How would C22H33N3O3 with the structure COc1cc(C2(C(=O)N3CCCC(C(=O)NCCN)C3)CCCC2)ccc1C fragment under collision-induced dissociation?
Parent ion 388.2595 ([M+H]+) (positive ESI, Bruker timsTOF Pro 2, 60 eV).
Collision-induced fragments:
135.081	100	C9H11O+
189.128	10	C13H17O+
105.070	7	C8H9+
67.054	4	C5H7+
148.089	3	C8H10N3+
120.057	2	C6H6N3+
84.081	2	C5H10N+
